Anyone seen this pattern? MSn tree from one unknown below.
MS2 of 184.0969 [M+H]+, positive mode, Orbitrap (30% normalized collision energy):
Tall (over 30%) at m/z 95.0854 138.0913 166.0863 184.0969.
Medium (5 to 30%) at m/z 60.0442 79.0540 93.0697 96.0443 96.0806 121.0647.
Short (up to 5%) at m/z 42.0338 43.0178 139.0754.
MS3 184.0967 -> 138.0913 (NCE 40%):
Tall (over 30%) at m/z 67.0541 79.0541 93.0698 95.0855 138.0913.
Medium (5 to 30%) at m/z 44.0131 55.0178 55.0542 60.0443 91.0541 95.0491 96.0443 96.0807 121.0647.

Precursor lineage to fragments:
C9H14NO3+ -(CH2O2)-> C8H12NO+
{"formula": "C9H13NO3", "smiles": "O=C1CC2CCC(C(=O)O)CC2N1"}
